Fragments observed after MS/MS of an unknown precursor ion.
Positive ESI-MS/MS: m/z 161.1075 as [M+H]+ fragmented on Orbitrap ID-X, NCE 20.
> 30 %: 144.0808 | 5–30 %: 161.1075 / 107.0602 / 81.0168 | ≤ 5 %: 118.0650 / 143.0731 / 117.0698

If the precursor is [M+H]+, then M = 161.1075 - 1.0073 = 160.1002 Da.
Which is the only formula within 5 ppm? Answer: C10H12N2 (+1.1 ppm, RDBE 6).
Annotated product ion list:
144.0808 C10H10N+, loss of ammonia (H3N)
107.0602 C6H7N2+, loss of C4H6
Fragment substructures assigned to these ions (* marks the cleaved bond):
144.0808 *CC=CCC(*)c1cccnc1
107.0602 *NC(*)c1cccnc1
Pathway, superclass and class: Alkaloids / Nicotinic acid alkaloids
Taken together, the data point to Anatabine (C10H12N2; C1=CCC(c2cccnc2)NC1).
